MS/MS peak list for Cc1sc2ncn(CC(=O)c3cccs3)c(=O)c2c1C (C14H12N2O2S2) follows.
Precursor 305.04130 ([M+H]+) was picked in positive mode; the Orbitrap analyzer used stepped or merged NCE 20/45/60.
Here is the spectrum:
305.04138 ... 100 <C14H13N2O2S2+>
248.01990 ... 15
221.03757 ... 3 <C10H9N2O2S+>
193.04301 ... 20 <C9H9N2OS+>
181.04305 ... 5 <C8H9N2OS+>
166.03209 ... 4
163.03229 ... 41 <C8H7N2S+>
154.03191 ... 29
140.01632 ... 3
126.03687 ... 18
125.00540 ... 3 <C6H5OS+>
110.98977 ... 3 <C5H3OS+>
99.02595 ... 5 <C5H7S+>
97.01040 ... 37 <C5H5S+>
93.05694 ... 3
92.04911 ... 3
